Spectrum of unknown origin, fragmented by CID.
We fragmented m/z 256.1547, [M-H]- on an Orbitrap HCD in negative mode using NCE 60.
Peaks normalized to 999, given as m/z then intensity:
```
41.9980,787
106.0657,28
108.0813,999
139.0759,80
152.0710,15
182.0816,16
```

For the [M-H]- case the neutral comes to 256.1547 + 1.0073 = 257.1620 Da.
For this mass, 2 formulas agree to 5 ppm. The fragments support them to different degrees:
C14H24FNS +2.4 ppm, 53%
C13H23NO4 -2.8 ppm, 100%
The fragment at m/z 41.9980 argues against C14H24FNS, since only C13H23NO4 gives a fit, namely CNO-.
The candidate C13H23NO4 wins on explained fragment intensity; error -2.8 ppm, RDBE 3.
Fragments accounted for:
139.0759 C8H11O2-, loss of C5H11NO2
108.0813 C7H10N-, loss of C6H12O4
41.9980 CNO-, loss of C12H22O3; cyanate
Suggested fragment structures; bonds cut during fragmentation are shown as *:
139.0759 *C(CC1CCCC1)C(=O)O
108.0813 *NC(*)CC1CCCC1
What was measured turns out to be CC(C)(C)OC(=O)NC(CC1CCCC1)C(=O)O, i.e. C13H23NO4.
